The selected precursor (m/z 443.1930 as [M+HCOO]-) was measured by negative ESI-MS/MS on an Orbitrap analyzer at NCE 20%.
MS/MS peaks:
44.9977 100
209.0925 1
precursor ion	C22H27N4O6-
formula	C21H26N4O4
rdbe	11
smiles	COc1ccc(CNC(=O)NCC(c2ccco2)n2nc(C)cc2C)cc1OC
